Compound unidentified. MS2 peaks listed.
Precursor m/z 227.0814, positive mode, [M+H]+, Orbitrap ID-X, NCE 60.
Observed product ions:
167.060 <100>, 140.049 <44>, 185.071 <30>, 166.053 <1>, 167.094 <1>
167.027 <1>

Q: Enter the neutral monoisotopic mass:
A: 226.0742
Q: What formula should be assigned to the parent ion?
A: C13H11N2O2+
Q: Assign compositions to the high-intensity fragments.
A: 185.071 C11H9N2O+, 167.060 C11H7N2+
Q: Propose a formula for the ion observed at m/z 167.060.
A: C11H7N2+
Q: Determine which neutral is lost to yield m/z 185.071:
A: C2H2O
Q: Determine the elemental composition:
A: C13H10N2O2
Q: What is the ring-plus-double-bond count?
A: 10
Q: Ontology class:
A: Harmala alkaloids
Q: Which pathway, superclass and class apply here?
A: Alkaloids > Tryptophan alkaloids > Carboline alkaloids
Q: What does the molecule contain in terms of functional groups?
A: ester, methoxy, benzene ring, pyridine, indole
Q: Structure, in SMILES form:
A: COC(=O)c1nccc2c1[nH]c1ccccc12
Q: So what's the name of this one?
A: Methyl 9H-pyrido(3,4-b)indole-1-carboxylate
